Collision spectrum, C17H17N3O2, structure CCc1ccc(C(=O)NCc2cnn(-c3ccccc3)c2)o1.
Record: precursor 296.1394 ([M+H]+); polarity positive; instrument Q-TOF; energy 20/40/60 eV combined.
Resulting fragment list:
Abundant (30-100%): 157.0768 [C10H9N2+], 296.1402 [C17H18N3O2+]. Less abundant (5-30%): 123.0444 [C7H7O2+], 145.0768 [C9H9N2+], 128.0502 [C9H6N+], 130.0656, 77.0387 [C6H5+], 117.0577, 103.0545, 104.0504 [C7H6N+], 142.0528 [C9H6N2+]. Low abundance (0-5%): 156.0683 [C10H8N2+].
CCS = 178.3
